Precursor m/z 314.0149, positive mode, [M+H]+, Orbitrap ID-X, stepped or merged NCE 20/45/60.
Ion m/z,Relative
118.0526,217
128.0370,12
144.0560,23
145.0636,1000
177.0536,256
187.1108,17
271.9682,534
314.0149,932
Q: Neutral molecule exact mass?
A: 313.0076
Q: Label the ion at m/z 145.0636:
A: C8H7N3+
Q: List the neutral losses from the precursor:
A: C3H6 (propene) to 271.9682
Q: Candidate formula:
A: C11H12IN3
Q: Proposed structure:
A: c1nc(NC(C)C)c2cc(I)ccc2n1
